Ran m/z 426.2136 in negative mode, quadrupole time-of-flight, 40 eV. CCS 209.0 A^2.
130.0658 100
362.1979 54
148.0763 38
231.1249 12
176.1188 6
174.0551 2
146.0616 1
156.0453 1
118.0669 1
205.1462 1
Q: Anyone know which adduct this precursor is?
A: [M+HCOO]-
Q: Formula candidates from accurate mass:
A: C17H32FNO7 (-2.3 ppm), C21H27N5O2 (-2.8 ppm), C15H32ClN5O4 (+2.9 ppm), C13H28FN7O5 (+4.7 ppm); 33 CHNOPSFCl formulas within 10 ppm
Q: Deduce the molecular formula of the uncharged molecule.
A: C21H27N5O2
Q: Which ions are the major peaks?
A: 362.1979 C21H24N5O-; 148.0763 C9H10NO-; 130.0658 C9H8N-
Q: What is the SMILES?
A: CN1CCN(c2ncccc2CNC(=O)NC2c3ccccc3CC2O)CC1
